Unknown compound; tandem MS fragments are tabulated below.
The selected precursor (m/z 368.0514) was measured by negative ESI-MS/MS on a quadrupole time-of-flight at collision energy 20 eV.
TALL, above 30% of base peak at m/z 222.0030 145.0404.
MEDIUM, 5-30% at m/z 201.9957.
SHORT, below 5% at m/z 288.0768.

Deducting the [M-H]- adduct from the precursor gives 368.0514 + 1.0073 = 369.0587 Da.
Mass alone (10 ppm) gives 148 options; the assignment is C18H12FN3O3S, error +0.9 ppm, RDBE 14.
Given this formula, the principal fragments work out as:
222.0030 C10H5FNO2S-, loss of C8H6N2O
201.9957 C10H4NO2S-, loss of C8H7FN2O
145.0404 C8H5N2O-, loss of C10H6FNO2S
Substructures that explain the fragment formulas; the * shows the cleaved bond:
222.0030 *SC1CC(=O)N(c2ccccc2F)C1=O
201.9957 *SC1CC(=O)N(c2ccccc2*)C1=O
145.0404 *c1nnc(-c2ccccc2)o1
We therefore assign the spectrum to O=C1CC(Sc2nnc(-c3ccccc3)o2)C(=O)N1c1ccccc1F, a compound of formula C18H12FN3O3S.
WARNING: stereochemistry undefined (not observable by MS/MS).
